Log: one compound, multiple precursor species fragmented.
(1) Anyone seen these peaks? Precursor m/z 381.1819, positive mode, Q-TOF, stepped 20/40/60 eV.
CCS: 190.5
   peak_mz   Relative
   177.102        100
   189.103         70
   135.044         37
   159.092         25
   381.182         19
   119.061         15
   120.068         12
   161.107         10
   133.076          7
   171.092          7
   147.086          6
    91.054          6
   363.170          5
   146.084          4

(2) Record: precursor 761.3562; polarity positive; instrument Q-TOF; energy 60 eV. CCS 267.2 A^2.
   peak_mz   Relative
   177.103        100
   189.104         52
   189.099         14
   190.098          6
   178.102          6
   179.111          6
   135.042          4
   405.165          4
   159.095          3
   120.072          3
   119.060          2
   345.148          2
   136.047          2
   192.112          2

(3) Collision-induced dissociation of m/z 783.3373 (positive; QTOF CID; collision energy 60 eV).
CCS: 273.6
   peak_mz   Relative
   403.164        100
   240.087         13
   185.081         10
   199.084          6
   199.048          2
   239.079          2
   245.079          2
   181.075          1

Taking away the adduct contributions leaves 380.1746 from 381.1819 as [M+H]+; 380.1745 from 761.3562 as [2M+H]+; 380.1740 from 783.3373 as [2M+Na]+.
{"formula": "C22H24N2O4", "fragments": "from the [M+H]+ precursor, 189.103 C11H13N2O+, 177.102 C10H13N2O+, 159.092 C10H11N2+, 135.044 C8H7O2+, 119.061 C7H7N2+", "smiles": "CC1(C)Cc2cccc(OCC(=O)Nc3ccccc3N3CCCC3=O)c2O1"}
